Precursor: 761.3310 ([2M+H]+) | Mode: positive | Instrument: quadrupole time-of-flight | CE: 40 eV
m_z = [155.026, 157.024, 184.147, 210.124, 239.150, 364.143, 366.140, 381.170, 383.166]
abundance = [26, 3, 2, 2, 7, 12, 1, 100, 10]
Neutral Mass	380.1615
Precursor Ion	C36H51Cl2N8O6+
Fragments	364.143 C18H23ClN3O3+; 239.150 C11H19N4O2+; 155.026 C8H8ClO+
Formula	C18H25ClN4O3
Rdbe	8
Groups	methoxy, urea, benzene ring, piperidine, aryl chloride
Smiles	c1(CNC(=O)N2CCC3C(C2)NC(=O)N3C(C)C)cc(Cl)ccc1OC
